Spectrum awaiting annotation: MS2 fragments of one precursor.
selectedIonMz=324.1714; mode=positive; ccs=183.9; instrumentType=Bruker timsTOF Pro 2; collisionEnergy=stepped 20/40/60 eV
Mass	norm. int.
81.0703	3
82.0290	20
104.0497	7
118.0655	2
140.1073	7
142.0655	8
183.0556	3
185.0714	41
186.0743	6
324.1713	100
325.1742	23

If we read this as [M+H]+, the neutral should be 324.1714 - 1.0073 = 323.1641 Da.
Within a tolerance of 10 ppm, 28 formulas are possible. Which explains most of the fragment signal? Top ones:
C10H23FN7O2P +2.0 ppm, 62%
C19H21N3O2 +2.3 ppm, 76%
C9H22FN9OS -3.3 ppm, 66%
C9H19F2N9O2 +3.5 ppm, 68%
C12H18FN9O +7.1 ppm, 74%
Fragment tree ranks C19H21N3O2 first (+2.3 ppm, RDBE 11).
MS2 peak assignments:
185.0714 C11H9N2O+, loss of C8H13NO
140.1073 C8H14NO+, loss of C11H8N2O
104.0497 C7H6N+, loss of C12H16N2O2
82.0290 C4H4NO+, loss of C15H18N2O
Structural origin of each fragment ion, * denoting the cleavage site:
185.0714 *C(=O)c1cnc(-c2ccccc2)nc1
140.1073 *N1CCOC2(CCCC2)C1
The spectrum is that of 9-(2-phenylpyrimidine-5-carbonyl)-6-oxa-9-azaspiro[4.5]decane, C19H21N3O2, SMILES C1CCCC12CN(C(=O)c1cnc(-c3ccccc3)nc1)CCO2.
